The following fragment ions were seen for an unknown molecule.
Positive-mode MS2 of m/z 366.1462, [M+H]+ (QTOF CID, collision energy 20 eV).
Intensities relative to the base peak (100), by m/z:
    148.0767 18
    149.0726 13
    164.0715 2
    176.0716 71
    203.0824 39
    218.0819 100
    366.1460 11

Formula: C20H19N3O4
Name: 4-{2-[3-(2-methoxyphenyl)-1,2,4-oxadiazol-5-yl]ethyl}-2-methyl-3,4-dihydro-2H-1,4-benzoxazin-3-one
Smiles: c1ccc2c(c1)OC(C)C(=O)N2CCc1nc(-c2ccccc2OC)no1
